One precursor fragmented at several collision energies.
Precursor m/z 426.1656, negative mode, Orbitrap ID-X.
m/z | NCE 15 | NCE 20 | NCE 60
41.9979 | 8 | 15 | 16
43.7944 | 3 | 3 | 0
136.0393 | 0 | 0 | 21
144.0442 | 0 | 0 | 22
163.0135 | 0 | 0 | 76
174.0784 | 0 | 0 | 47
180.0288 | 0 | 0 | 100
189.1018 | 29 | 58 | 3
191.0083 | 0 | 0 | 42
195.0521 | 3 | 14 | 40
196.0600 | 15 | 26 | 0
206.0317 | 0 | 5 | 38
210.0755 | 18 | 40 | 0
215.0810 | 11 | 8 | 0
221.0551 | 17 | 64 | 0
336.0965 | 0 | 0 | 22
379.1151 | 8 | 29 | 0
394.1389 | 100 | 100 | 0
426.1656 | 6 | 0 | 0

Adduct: [M-H]-
Fragments: 394.1389 C21H20N3O5-, 221.0551 C10H9N2O4-, 215.0810 C12H11N2O2-, 210.0755 C10H12NO4-, 196.0600 C9H10NO4-, 195.0521 C9H9NO4-, 189.1018 C11H13N2O-, 144.0442 C9H6NO-
Formula: C22H25N3O6
Smiles: c1cc(OC)cc2c(CCNC(=O)Nc3cc(OC)c(OC)cc3C(=O)OC)c[nH]c12
Name: methyl 4,5-dimethoxy-2-({[2-(5-methoxy-1H-indol-3-yl)ethyl]carbamoyl}amino)benzoate
